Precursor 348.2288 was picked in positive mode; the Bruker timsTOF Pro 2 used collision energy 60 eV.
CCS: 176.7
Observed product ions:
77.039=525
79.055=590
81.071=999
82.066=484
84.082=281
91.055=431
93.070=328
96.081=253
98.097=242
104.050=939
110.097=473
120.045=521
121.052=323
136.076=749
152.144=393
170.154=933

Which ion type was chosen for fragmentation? [M+H]+
Major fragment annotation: 170.154 C10H20NO+; 136.076 C8H10NO+; 104.050 C7H6N+; 81.071 C6H9+; 79.055 C6H7+
Which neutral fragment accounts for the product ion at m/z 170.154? C9H10N2O2
Give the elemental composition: C19H29N3O3
How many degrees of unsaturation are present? 7
Substructures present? methoxy; urea; pyridine; piperidine
In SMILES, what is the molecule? COc1ncccc1CCNC(=O)N1CCC(C2CCCCO2)CC1
